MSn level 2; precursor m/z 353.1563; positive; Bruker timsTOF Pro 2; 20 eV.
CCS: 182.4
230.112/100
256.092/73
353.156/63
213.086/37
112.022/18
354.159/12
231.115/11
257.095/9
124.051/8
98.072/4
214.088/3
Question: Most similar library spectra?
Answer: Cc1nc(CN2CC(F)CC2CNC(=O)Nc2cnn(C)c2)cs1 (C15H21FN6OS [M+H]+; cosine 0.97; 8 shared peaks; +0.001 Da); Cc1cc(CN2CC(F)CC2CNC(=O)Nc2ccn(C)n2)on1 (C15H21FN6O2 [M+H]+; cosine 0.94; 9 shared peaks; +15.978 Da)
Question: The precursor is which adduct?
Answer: [M+H]+
Question: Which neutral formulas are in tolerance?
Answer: C14H25F5O2S (-1.5 ppm), C15H21FN6OS (+2.5 ppm), C20H18F2N4 (-2.6 ppm), C13H25ClN4O5 (-6.6 ppm), C18H24O7 (-9.0 ppm); 62 CHNOPSFCl formulas within 10 ppm
Question: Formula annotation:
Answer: C15H21FN6OS
Question: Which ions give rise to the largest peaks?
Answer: 256.092 C11H15FN3OS+; 230.112 C10H17FN3S+; 213.086 C10H14FN2S+
Question: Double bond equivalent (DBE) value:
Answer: 8
Question: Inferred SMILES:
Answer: Cc1nc(CN2CC(F)CC2CNC(=O)Nc2ccn(C)n2)cs1
